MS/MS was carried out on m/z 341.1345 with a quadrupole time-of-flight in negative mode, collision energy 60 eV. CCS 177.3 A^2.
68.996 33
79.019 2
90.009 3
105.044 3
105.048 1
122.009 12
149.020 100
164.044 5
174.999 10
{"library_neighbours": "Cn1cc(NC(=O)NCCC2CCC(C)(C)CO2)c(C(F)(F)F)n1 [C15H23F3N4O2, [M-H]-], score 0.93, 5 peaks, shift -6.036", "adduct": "[M-H]-", "formula": "C14H17F3N6O", "fragments": "164.044 C5H5F3N3-; 68.996 CF3-", "smiles": "CN(C)c1ccnc(CNC(=O)Nc2cn(C)nc2C(F)(F)F)c1"}
